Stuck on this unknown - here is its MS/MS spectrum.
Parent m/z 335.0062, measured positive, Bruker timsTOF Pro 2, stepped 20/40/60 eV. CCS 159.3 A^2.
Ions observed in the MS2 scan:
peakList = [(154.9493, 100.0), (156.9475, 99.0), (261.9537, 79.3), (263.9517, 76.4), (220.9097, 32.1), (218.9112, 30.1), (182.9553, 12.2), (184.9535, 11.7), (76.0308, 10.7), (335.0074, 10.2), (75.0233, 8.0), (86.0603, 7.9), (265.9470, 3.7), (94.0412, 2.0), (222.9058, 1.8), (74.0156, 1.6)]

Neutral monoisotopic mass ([M+H]+): 335.0062 - 1.0073 = 333.9989 Da
The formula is C11H15BrN2O3S (+0.7 ppm, RDBE 5).
Product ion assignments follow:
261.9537 C8H9BrNO2S+, loss of C3H7NO
218.9112 C6H4BrO2S+, loss of C5H12N2O
154.9493 C6H4Br+, loss of C5H12N2O3S
86.0603 C4H8NO+, loss of C7H8BrNO2S
76.0308 C6H4+, loss of C5H12BrN2O3S
75.0233 C6H3+, loss of C5H13BrN2O3S
Parts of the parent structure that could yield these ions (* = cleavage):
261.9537 *CN(C)S(=O)(=O)c1ccccc1Br
218.9112 *S(=O)(=O)c1ccccc1Br
154.9493 *c1ccccc1Br
86.0603 *CCC(=O)NC
Pretty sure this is CNC(=O)CCN(C)S(=O)(=O)c1ccccc1Br - formula checks out as C11H15BrN2O3S.
